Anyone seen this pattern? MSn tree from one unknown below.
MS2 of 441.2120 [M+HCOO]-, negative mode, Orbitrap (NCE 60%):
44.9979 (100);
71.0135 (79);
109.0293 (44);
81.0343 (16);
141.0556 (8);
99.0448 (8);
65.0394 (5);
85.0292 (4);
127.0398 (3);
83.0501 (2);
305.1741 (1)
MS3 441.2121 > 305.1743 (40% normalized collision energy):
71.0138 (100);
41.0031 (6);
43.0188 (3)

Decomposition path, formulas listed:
C22H33O9- -(C4H8O5)-> C18H25O4-
Based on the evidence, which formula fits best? C21H32O7. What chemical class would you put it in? Organooxygen compounds / Carbohydrates and carbohydrate conjugates. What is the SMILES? COC1OC(O)C2(CCC3(O2)C(C)CC2OC(=O)C4(C)CCCC3(C)C24)C1O.
